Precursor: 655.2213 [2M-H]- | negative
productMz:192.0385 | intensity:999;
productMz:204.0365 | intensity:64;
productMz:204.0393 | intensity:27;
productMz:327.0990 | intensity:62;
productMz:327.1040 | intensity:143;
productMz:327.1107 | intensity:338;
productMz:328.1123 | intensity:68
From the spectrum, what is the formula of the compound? C14H15F3N4O2. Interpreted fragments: 192.0385 C6H5F3N3O-. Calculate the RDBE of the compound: 8. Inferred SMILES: Cc1cc(C)c(CNC(=O)Cn2ccc(C(F)(F)F)n2)c(=O)[nH]1. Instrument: Bruker timsTOF Pro 2. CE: 40 eV. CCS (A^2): 241.3.
